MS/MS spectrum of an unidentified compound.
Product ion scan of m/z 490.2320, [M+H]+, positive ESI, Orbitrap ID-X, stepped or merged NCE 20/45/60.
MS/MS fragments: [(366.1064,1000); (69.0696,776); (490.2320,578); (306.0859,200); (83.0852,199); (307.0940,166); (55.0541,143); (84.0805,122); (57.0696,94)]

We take [M+H]+, so the intact neutral weighs 490.2320 - 1.0073 = 489.2247 Da.
Formula: C26H30F3N3O3, +1.6 ppm, RDBE 12 (one of 103 candidates at 5 ppm).
What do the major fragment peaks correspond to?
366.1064 C17H15F3N3O3+, loss of C9H16
306.0859 C15H11F3N3O+, loss of C11H20O2
83.0852 C6H11+, loss of C20H20F3N3O3
69.0696 C5H9+, loss of C21H22F3N3O3
57.0696 C4H9+, loss of C22H22F3N3O3; butyl cation
55.0541 C4H7+, loss of C22H24F3N3O3
Likely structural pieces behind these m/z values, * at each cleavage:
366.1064 *n1c(Nc2ccc(OC(F)(F)F)cc2)nc2cc(CCC(=O)O)ccc21
306.0859 *Cc1ccc2c(c1)nc(Nc1ccc(OC(F)(F)F)cc1)n2*
83.0852 *C(C)CC(*)(C)C
69.0696 *CC(C)(C)C*
The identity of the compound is CC1CC(n2c(Nc3ccc(OC(F)(F)F)cc3)nc3cc(CCC(=O)O)ccc32)CC(C)(C)C1, formula C26H30F3N3O3.
